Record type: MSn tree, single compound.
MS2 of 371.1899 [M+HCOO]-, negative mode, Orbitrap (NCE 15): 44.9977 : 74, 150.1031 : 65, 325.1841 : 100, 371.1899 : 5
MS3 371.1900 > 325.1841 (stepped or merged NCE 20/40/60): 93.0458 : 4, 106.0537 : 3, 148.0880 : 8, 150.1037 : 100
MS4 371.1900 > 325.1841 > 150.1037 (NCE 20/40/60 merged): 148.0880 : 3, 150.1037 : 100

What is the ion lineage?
C17H25F2N4O3- -(CH2O2)-> C16H23F2N4O- -(C8H11F2NO)-> C8H12N3-
MolecularFormula: C16H24F2N4O
Predicted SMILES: O=C(NCC1CCCCC1(F)F)N1CCC(c2cnc[nH]2)CC1
